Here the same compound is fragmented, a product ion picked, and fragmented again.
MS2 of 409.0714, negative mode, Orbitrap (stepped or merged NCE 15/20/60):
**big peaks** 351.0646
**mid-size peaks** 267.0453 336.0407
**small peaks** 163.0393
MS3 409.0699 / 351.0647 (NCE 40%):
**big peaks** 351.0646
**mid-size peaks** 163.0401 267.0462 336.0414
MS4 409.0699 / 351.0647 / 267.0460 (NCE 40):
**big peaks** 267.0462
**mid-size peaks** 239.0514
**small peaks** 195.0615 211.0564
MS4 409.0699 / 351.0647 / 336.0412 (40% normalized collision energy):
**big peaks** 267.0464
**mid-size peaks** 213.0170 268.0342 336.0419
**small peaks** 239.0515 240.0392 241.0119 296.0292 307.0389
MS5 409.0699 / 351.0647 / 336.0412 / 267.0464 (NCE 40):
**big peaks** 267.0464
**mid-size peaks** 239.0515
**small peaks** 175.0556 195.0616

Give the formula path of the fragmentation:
C20H13F4O5-, minus C2H2O2 gives C18H11F4O3-, minus C2H3F3 gives C16H8FO3-
C20H13F4O5-, minus C2H2O2 gives C18H11F4O3-, minus CH3 gives C17H8F4O3-, minus CF3 gives C16H8FO3-
adduct: [M-H]-
formula: C20H14F4O5
smiles: CCc1cc2c(=O)c(-c3ccc(F)cc3)c(C(F)(F)F)oc2cc1OCC(=O)O
